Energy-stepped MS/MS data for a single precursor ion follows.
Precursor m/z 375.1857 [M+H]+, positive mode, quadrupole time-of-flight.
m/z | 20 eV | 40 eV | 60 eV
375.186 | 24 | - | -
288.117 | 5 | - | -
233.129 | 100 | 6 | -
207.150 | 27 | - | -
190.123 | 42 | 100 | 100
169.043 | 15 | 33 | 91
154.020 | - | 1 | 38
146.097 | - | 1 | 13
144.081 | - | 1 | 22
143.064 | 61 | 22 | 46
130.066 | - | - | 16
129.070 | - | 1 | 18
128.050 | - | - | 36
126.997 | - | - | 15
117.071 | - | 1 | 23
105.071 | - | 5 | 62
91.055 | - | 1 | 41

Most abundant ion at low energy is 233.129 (C13H17N2O2+); at high energy it is 190.123 (C12H16NO+).
Assigned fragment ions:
233.129 C13H17N2O2+, 207.150 C12H19N2O+, 190.123 C12H16NO+, 169.043 C7H9N2OS+, 154.020 C6H6N2OS+, 146.097 C10H12N+, 144.081 C10H10N+, 143.064 C6H11N2S+
Q: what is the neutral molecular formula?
C19H26N4O2S
Structure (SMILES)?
CC(C)c1cnc(NC(=O)NC(CN2CCOCC2)c2ccccc2)s1
